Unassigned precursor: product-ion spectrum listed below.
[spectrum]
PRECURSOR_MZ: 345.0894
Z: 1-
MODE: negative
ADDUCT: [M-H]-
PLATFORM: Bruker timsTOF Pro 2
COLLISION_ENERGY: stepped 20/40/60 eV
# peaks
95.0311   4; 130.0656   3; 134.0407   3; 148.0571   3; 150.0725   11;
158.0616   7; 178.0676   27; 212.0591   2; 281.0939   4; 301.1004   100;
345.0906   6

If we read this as [M-H]-, the neutral should be 345.0894 + 1.0073 = 346.0967 Da.
Exam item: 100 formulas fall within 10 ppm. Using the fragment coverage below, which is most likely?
C17H15FN2O5 +0.5 ppm, 100%
C15H17F3N2O2S +1.1 ppm, 100%
C14H16F2N2O6 -2.8 ppm, 100%
Tie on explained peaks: C17H15FN2O5 vs C14H16F2N2O6. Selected C17H15FN2O5 at +0.5 ppm, RDBE 11.
Fragment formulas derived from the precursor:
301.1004 C16H14FN2O3-, loss of carbon dioxide (CO2)
178.0676 C10H9FNO-, loss of C7H5NO4
158.0616 C10H8NO-, loss of C7H6FNO4
150.0725 C9H9FN-, loss of C8H5NO5
130.0656 C9H8N-, loss of C8H6FNO5
95.0311 C6H4F-, loss of C11H10N2O5
Substructure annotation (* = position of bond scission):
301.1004 *c1ccc(CNC(=O)c2cc(N3CCCC3=O)ccc2F)o1
178.0676 *c1cc(N2CCCC2=O)ccc1F
158.0616 *c1ccc(N2CCCC2=O)cc1*
95.0311 *c1ccc(F)c(*)c1
We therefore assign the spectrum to O=C(O)c1ccc(CNC(=O)c2cc(N3CCCC3=O)ccc2F)o1, a compound of formula C17H15FN2O5.
